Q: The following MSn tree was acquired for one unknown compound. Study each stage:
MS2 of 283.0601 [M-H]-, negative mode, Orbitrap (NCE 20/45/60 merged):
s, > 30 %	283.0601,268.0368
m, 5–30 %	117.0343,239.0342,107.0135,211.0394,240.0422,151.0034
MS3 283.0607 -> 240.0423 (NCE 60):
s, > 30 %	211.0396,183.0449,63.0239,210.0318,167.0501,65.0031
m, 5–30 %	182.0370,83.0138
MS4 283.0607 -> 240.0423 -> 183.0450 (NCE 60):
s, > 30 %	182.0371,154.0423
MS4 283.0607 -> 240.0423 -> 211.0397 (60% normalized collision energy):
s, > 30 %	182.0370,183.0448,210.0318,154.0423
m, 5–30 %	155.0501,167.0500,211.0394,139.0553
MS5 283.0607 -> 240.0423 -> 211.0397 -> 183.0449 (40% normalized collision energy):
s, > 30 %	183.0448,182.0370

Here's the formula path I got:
C16H11O5- -(C2H3O)-> C14H8O4- -(CHO)-> C13H7O3- -(CO)-> C12H7O2-
1. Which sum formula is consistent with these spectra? C16H12O5
2. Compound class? O-methylated flavonoids
3. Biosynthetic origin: Shikimates and Phenylpropanoids > Flavonoids
4. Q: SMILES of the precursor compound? COc1cc(O)c2c(=O)cc(-c3ccc(O)cc3)oc2c1
5. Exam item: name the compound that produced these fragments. Genkwanin
6. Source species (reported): Salvia rosmarinus, Daphne genkwa, Salvia yosgadensis, Salvia stenophylla, among others
